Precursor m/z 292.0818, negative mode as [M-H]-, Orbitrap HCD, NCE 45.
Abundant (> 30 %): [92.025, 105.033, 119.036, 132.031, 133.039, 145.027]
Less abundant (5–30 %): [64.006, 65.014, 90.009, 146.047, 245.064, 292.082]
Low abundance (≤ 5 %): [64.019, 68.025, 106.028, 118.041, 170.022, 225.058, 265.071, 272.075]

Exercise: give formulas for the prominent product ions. 146.047 C6H4N5-, 145.027 C7H4F3-, 133.039 C5H3N5-, 132.031 C5H2N5-, 119.036 C5H3N4-. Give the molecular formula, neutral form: C13H10F3N5. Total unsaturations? 10. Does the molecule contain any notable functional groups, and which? benzene ring, pyrazole, pyrimidine, trifluoromethyl. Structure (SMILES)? FC(F)(F)c1cccc(CNc2ncnc3[nH]ncc23)c1.
